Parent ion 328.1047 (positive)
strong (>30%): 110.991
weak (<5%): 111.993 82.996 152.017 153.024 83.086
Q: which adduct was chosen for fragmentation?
[M+H]+
Possible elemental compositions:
C8H19ClN7O3P (-0.4 ppm), C15H21NO3S2 (+3.5 ppm), C14H18ClN3O4 (-3.5 ppm), C11H19ClFN3O5 (-7.0 ppm); 56 CHNOPSFCl formulas within 10 ppm
Formula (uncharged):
C15H21NO3S2
What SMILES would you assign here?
C1CCCC(N(C(=O)c2ccsc2)C2CCS(=O)(=O)C2)C1
MS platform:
Bruker timsTOF Pro 2
Which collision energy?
40 eV
